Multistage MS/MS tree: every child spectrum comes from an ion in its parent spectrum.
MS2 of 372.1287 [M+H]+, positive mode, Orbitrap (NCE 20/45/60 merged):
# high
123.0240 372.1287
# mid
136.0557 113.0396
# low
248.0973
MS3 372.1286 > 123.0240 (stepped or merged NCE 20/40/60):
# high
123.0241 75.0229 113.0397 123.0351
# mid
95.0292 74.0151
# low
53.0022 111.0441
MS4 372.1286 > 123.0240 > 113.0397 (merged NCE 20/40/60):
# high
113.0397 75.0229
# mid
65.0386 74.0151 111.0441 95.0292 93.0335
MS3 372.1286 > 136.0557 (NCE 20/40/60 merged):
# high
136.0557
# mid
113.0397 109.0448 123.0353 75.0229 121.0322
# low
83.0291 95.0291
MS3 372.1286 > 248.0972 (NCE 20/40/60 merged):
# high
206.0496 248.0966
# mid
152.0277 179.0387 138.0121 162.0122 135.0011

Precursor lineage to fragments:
C18H19FN5OS+ -(C11H15N5S)-> C7H4FO+
C18H19FN5OS+ -(C10H12N4OS)-> C8H7FN+
formula	C18H18FN5OS
class	Benzene and substituted derivatives / Benzoic acids and derivatives
smiles	c1(N(C)C(=O)c2ccc(F)cc2)nc(-c2cc(NC(C)C)ncn2)cs1
name	FITM
